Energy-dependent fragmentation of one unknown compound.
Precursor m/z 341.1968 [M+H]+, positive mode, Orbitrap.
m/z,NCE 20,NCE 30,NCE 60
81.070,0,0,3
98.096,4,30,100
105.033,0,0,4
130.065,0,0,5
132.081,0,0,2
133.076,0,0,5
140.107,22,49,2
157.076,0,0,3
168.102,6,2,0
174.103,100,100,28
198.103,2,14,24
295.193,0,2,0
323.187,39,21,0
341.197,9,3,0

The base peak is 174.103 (C10H12N3+) when the collision energy is low and 98.096 (C6H12N+) when it is high.
Q: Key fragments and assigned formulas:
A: 323.187 C19H23N4O+, 198.103 C12H12N3+, 174.103 C10H12N3+, 140.107 C8H14NO+, 98.096 C6H12N+
Q: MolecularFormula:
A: C19H24N4O2
Q: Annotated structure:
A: CC(=O)NC1(C(=O)Nc2cc(C)n(-c3ccccc3)n2)CCCCC1
